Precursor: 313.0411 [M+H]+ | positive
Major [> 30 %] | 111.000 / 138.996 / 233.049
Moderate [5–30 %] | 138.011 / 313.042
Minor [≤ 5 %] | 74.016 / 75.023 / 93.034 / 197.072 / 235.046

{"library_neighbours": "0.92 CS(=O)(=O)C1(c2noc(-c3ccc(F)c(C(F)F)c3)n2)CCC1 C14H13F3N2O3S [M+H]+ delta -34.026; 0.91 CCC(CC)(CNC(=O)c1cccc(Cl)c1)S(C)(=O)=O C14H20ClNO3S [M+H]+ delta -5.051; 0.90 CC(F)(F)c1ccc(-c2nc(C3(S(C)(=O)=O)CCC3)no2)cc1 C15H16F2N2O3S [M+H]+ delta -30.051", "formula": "C13H13ClN2O3S", "fragments": "233.049 C12H10ClN2O+, 138.996 C5H3N2OS+, 111.000 C6H4Cl+", "groups": "sulfone; benzene ring; aryl chloride", "smiles": "C1CC(c2noc(-c3ccccc3Cl)n2)(S(C)(=O)=O)C1", "instrument": "Bruker timsTOF Pro 2", "collision_energy": "stepped 20/40/60 eV", "ccs": "162.2"}
